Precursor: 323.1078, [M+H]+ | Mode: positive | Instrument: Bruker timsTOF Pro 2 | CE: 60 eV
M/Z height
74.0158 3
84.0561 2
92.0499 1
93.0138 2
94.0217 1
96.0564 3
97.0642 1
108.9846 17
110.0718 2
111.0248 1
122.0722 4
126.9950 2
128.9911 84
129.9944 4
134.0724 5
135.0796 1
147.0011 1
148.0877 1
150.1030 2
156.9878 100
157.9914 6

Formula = C15H16ClFN4O
Smiles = c1c(Cl)ccc(F)c1C(=O)N1CCCCC1c1n[nH]c(C)n1
